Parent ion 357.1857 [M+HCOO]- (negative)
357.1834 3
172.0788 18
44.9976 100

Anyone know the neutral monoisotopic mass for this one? 312.1871
Candidate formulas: C16H25F5 (-0.5 ppm), C16H28N2O2S (+1.1 ppm), C13H29FN2O3S (-2.5 ppm); 12 CHNOPSFCl formulas within 5 ppm
Assigned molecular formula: C16H28N2O2S
What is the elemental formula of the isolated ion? C17H29N2O4S-
Does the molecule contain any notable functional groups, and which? amide; thioether
Output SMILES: O=C(CCSCCC(=O)NC1CCCC1)NC1CCCC1
Instrument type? Orbitrap ID-X
CE: merged NCE 15/20/60
